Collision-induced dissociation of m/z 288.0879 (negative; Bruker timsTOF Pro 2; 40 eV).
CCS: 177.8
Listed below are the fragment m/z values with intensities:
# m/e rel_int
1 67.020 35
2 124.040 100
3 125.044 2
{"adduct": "[M-H]-", "neutral_mass": "289.0950", "formula": "C15H15NO5", "precursor_ion": "C15H14NO5-", "smiles": "CN(Cc1ccc(OCC(=O)O)cc1)C(=O)c1ccco1", "name": "2-(4-{[1-(furan-2-yl)-N-methylformamido]methyl}phenoxy)acetic acid"}
